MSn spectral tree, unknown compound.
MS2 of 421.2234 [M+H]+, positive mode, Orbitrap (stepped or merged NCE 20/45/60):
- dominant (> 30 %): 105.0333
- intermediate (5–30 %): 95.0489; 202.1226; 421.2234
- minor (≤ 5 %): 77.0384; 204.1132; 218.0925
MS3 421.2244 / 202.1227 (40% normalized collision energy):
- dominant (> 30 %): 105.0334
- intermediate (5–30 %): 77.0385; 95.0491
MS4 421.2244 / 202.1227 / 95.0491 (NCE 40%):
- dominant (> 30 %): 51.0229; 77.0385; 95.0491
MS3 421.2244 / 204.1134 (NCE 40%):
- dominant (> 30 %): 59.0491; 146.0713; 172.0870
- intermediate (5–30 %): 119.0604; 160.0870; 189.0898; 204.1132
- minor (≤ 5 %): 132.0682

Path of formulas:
C24H29N4O3+, minus C11H13N3O2 gives C13H16NO+, minus C7H9N gives C6H7O+
C24H29N4O3+, minus C13H15NO2 gives C11H14N3O+
Assigned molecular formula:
C24H28N4O3
Which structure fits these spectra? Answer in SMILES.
COCCn1c(NC(=O)C2(C)CCCN(C(=O)c3ccccc3)C2)nc2ccccc21
